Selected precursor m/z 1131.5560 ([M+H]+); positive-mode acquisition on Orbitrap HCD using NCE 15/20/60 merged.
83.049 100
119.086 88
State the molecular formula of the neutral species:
C55H86O24
Assigned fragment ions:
119.086 C9H11+; 83.049 C5H7O+
Class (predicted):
Terpene glycosides
Which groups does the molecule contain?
carboxylic acid; ester; alcohol; glycoside
What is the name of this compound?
Escin
2D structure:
C1CC2(C)C(CC=C3C4CC(C)(C)C(OC(=O)C(C)=CC)C(OC(C)=O)C4(CO)C(O)CC32C)C2(C)CCC(OC3OC(C(=O)O)C(OC4OC(CO)C(O)C(O)C4O)C(O)C3OC3OC(CO)C(O)C(O)C3O)C(C)(CO)C12
Usual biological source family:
Sapindaceae
